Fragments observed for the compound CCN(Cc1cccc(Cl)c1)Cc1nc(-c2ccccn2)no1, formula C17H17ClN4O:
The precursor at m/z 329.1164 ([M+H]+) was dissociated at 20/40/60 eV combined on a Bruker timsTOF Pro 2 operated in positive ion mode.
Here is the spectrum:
125.0159 | 100% "C7H6Cl+" / 182.0738 | 62% "C10H13ClN+" / 89.0386 | 4% "C7H5+" / 98.9996 | 2%
CCS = 247.7
